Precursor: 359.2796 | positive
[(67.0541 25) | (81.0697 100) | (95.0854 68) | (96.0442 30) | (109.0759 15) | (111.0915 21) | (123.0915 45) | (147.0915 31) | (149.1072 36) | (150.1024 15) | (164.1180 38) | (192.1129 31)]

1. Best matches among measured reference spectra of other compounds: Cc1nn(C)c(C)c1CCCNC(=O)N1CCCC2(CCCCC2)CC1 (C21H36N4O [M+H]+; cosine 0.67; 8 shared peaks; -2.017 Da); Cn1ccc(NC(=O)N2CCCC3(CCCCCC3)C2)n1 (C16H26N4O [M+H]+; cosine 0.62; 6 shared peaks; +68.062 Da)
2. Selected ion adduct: [M+H]+
3. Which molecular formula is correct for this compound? C21H34N4O
4. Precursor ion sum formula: C21H35N4O+
5. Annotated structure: Cc1nn(C)c(C)c1C1C(NC2CCC3(CCCC3)CC2)CC(=O)N1C
6. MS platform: Orbitrap ID-X
7. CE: 60% (normalized)
